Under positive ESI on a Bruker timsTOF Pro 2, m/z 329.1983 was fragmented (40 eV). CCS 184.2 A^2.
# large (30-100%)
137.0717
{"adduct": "[M+H]+", "neutral_mass": "328.1899", "candidate_formulas": "C18H24N4O2 (+3.3 ppm), C15H25F5N2 (-8.4 ppm), C23H24N2 (-8.9 ppm); 27 CHNOPSFCl formulas within 10 ppm", "formula": "C18H24N4O2", "fragments": "137.0717 C7H9N2O+", "rdbe": "9", "name": "1-(2-methoxyphenyl)-4-(1,3,5-trimethyl-1H-pyrazole-4-carbonyl)piperazine", "smiles": "COc1ccccc1N1CCN(C(=O)c2c(C)nn(C)c2C)CC1"}
